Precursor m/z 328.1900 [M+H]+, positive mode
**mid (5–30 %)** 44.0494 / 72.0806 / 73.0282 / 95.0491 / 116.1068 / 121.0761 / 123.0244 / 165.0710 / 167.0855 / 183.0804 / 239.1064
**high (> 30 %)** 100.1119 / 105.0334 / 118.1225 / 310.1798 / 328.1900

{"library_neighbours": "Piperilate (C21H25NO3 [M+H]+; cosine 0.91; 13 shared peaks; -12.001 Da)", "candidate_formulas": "C14H26N5O2P (+1.0 ppm), C20H25NO3 (-2.2 ppm), C12H27ClFN5O2 (-3.1 ppm), C13H31ClN3O2P (-4.6 ppm); 14 CHNOPSFCl formulas within 5 ppm", "formula": "C20H25NO3", "fragments": "310.1798 C20H24NO2+; 183.0804 C13H11O+; 167.0855 C13H11+; 118.1225 C6H16NO+; 105.0334 C7H5O+; 100.1119 C6H14N+; 73.0282 C3H5O2+; 72.0806 C4H10N+", "name": "Benactyzine", "smiles": "CCN(CC)CCOC(=O)C(O)(c1ccccc1)c1ccccc1", "instrument": "Orbitrap ID-X", "collision_energy": "NCE 20/30/60 merged"}
